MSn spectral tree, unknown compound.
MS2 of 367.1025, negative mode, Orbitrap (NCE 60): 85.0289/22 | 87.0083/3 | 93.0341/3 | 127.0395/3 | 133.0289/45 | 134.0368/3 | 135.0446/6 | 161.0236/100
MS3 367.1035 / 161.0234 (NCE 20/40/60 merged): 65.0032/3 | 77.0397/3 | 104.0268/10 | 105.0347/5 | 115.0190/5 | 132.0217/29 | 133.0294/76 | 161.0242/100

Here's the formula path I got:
C17H19O9-, minus C8H14O6 gives C9H5O3-
- State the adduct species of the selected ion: [M-H]-
- Which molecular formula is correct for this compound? C17H20O9
- Class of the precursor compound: Organooxygen compounds / Alcohols and polyols
- Structure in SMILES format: c1c(C=CC(=O)OC2CC(O)(C(=O)OC)CC(O)C2O)ccc(O)c1O
- Taxa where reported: Sinoadina racemosa, Chimarrhis turbinata, Centaurea bracteata, among others
